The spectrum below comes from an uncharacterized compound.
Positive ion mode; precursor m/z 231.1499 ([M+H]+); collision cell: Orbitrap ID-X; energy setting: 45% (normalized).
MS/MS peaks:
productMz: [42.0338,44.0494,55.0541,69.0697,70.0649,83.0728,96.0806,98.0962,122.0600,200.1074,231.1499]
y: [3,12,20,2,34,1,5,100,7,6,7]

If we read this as [M+H]+, the neutral should be 231.1499 - 1.0073 = 230.1426 Da.
Note: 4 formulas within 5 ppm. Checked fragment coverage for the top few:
C11H19FN2O2 -1.9 ppm, 94%
C14H18N2O +3.1 ppm, 100%
C12H23O2P -4.1 ppm, 12%
C13H23ClO -4.9 ppm, 12%
Scoring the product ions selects C14H18N2O (mass error +3.1 ppm, RDBE 7).
Going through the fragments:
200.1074 C13H14NO+, loss of methylamine (CH5N)
98.0962 C6H12N+, loss of C8H7NO
96.0806 C6H10N+, loss of C8H9NO
70.0649 C4H8N+, loss of C10H11NO
55.0541 C4H7+, loss of C10H12N2O
44.0494 C2H6N+, loss of C12H13NO
Putative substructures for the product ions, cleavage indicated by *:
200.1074 *CCC(CC*)c1c[nH]c2ccc(O)cc12
98.0962 *C1CCN(C)CC1
96.0806 *C1CCN(C)CC1
Superclass/class: Indoles and derivatives / Hydroxyindoles
Match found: C14H18N2O / CN1CCC(c2c[nH]c3ccc(O)cc23)CC1
